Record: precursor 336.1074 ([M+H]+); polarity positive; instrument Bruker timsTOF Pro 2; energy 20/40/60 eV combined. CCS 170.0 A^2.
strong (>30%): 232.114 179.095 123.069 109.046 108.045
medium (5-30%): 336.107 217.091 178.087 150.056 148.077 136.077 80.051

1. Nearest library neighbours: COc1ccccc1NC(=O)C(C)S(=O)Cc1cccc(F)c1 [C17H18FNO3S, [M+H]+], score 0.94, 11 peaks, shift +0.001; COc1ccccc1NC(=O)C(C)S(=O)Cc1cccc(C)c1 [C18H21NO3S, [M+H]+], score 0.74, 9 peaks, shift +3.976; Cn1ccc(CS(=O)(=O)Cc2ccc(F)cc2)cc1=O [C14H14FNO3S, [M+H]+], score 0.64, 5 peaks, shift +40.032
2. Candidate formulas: C17H18FNO3S (+2.9 ppm), C14H17ClF3N3O (-3.3 ppm), C9H22FN3O5S2 (+4.9 ppm), C18H11F2N5 (+5.6 ppm), C10H19F2NO9 (-8.0 ppm); 70 CHNOPSFCl formulas within 10 ppm
3. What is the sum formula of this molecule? C17H18FNO3S
4. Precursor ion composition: C17H19FNO3S+
5. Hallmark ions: 109.046 = fluorobenzyl
6. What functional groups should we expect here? amide, methoxy, benzene ring, aryl fluoride
7. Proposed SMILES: COc1ccccc1NC(=O)C(C)S(=O)Cc1ccccc1F
